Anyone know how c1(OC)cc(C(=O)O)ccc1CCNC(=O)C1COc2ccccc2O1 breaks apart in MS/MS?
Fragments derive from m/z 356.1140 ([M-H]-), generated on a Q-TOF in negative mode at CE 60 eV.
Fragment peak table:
81.033 2
90.034 3
106.041 11
107.037 15
108.045 100
109.029 87
118.029 27
118.042 12
134.025 28
150.032 12
Collision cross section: 178.1
